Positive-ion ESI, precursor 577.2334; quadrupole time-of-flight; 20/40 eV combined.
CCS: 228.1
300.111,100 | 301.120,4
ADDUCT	[2M+Na]+
FORMULA	C17H15N3O
PRECURSOR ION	C34H30N6NaO2+
FRAGMENTS	300.111 C17H15N3NaO+
